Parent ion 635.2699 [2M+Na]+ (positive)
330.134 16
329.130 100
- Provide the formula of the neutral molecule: C16H22N2O2S
- Which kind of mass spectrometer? Bruker timsTOF Pro 2
- Which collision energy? 20 eV
- Collision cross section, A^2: 247.3
